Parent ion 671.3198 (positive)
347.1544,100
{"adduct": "[2M+Na]+", "formula": "C17H22F2N2O2", "instrument": "Bruker timsTOF Pro 2", "collision_energy": "20 eV", "ccs": "250.1"}
